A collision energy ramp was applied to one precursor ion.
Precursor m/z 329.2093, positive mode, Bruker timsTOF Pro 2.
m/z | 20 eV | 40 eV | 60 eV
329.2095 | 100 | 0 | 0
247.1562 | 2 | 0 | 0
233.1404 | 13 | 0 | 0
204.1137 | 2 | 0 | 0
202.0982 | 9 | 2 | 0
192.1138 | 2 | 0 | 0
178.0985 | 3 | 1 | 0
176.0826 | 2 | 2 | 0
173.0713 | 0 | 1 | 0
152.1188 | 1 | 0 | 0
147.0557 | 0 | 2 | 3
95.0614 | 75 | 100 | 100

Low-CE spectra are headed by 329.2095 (C17H25N6O+); high-CE spectra are headed by 95.0614 (C5H7N2+).
Question: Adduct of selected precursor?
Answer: [M+H]+
Question: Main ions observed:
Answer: 233.1404 C12H17N4O+, 95.0614 C5H7N2+
Question: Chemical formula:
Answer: C17H24N6O
Question: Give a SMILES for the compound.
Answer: C1CN(Cc2cnn(C)c2)CCN(c2ncccc2C(=O)NC)C1
